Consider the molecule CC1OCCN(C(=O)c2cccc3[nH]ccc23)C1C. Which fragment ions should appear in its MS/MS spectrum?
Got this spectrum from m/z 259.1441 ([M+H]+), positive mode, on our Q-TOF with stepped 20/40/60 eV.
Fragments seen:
Large [above 30% of base peak]: m/z 116.0499 [C8H6N+] 144.0449 [C9H6NO+]
Medium [5-30%]: m/z 89.0388 259.1445 [C15H19N2O2+]
